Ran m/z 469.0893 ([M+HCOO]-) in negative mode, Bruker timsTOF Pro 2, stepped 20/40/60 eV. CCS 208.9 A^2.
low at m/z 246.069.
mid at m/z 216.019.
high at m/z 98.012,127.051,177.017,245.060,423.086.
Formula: C19H21FN2O4S2
Groups: amide, sulfone, benzene ring, thiophene, aryl fluoride
Name: N-(1,1-dioxo-1lambda6-thiolan-3-yl)-2-{N-ethyl-1-[5-(4-fluorophenyl)thiophen-2-yl]formamido}acetamide
Smiles: CCN(CC(=O)NC1CCS(=O)(=O)C1)C(=O)c1ccc(-c2ccc(F)cc2)s1
